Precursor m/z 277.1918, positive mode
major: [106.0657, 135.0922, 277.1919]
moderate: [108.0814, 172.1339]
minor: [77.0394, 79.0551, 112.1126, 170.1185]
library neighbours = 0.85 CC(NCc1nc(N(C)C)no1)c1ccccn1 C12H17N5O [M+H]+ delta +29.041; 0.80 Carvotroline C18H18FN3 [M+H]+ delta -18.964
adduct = [M+H]+
candidate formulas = C13H25FN2O3 (-1.4 ppm), C16H24N2O2 (+2.7 ppm), C13H28N2O2S (-9.5 ppm); 8 CHNOPSFCl formulas within 10 ppm
formula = C16H24N2O2
smiles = c1ccc(CNCC2(C(=O)OC)CCCCC2)c(C)n1
instrument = Bruker timsTOF Pro 2
collision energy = 20 eV
ccs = 168.2
